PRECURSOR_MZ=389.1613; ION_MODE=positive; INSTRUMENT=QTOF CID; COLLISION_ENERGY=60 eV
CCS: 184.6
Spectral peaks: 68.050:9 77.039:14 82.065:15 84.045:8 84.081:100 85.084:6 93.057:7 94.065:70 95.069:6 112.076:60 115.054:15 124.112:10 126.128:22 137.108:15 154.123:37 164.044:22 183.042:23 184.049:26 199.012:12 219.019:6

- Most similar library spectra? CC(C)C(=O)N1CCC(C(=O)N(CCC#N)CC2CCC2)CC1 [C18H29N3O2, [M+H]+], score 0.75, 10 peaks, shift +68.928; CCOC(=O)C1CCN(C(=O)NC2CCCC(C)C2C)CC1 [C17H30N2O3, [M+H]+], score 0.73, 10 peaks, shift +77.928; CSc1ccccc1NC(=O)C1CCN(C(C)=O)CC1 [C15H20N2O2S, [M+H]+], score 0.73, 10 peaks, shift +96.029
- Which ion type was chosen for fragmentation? [M+H]+
- What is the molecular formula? C19H24ClF3N2O
- Formula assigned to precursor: C19H25ClF3N2O+
- Interpreted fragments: 184.049 C10H7F3+; 183.042 C10H6F3+; 164.044 C10H6F2+; 154.123 C9H16NO+; 126.128 C8H16N+; 112.076 C6H10NO+; 94.065 C6H8N+; 84.081 C5H10N+
- Any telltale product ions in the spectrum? 84.081 = tetrahydropyridinium (piperidine type); 77.039 = phenyl
- Annotated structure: CC(C)N1CCC(C(=O)NC2(c3cc(C(F)(F)F)ccc3Cl)CC2)CC1
- What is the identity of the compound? N-{1-[2-chloro-5-(trifluoromethyl)phenyl]cyclopropyl}-1-(propan-2-yl)piperidine-4-carboxamide
